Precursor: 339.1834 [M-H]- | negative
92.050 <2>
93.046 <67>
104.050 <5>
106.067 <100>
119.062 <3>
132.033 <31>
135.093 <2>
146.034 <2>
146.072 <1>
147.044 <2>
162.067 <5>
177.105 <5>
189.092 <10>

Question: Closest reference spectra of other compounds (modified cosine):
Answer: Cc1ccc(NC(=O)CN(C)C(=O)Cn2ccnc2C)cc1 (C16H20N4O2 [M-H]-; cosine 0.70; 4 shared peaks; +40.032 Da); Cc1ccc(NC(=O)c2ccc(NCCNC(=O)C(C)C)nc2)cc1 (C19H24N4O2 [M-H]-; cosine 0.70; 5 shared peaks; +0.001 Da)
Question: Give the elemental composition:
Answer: C19H24N4O2
Question: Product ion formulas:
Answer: 162.067 C8H8N3O-; 132.033 C7H4N2O-; 106.067 C7H8N-; 104.050 C7H6N-; 93.046 C5H5N2-
Question: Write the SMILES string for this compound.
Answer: O=C(c1cccnc1NC(C)C)N(C)CC(=O)Nc1ccc(C)cc1
Question: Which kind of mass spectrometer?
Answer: Bruker timsTOF Pro 2
Question: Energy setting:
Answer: 60 eV
Question: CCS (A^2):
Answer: 187.0
